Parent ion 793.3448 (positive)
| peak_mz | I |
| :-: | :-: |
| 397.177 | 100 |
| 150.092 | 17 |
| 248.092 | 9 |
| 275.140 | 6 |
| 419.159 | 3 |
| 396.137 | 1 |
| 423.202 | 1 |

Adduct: [2M+H]+
Formula: C22H24N2O5
Precursor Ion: C44H49N4O10+
Groups: amide; lactam; phenol; benzene ring
Smiles: c1ccc(OCC)c(N2CC(C(=O)N3CCOc4cc(O)ccc4C3)CC2=O)c1
Instrument: Bruker timsTOF Pro 2
Collision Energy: 40 eV
Ccs: 269.5
